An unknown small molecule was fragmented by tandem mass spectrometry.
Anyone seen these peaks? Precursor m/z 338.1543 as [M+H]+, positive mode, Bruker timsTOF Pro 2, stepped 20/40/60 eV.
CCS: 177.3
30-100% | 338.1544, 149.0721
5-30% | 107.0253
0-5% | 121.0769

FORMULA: C16H23N3O3S
SMILES: C1CC2(CCCN(C(=O)c3cn4c(n3)CCCC4)C2)CS1(=O)=O
